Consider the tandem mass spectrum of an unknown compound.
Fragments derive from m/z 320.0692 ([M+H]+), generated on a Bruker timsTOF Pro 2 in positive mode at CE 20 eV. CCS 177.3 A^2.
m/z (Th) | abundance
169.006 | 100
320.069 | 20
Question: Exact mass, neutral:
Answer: 319.0611
Question: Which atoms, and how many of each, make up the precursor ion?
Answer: C16H15ClNO4+
Question: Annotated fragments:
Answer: 169.006 C8H6ClO2+
Question: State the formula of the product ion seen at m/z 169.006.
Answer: C8H6ClO2+
Question: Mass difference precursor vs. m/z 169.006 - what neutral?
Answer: C8H9NO2
Question: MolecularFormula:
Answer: C16H14ClNO4
Question: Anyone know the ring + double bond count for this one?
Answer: 10
Question: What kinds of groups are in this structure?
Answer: ester; amide; methoxy; benzene ring; aryl chloride
Question: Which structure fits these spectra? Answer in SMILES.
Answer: COC(=O)c1ccc(NC(=O)c2cc(Cl)ccc2OC)cc1
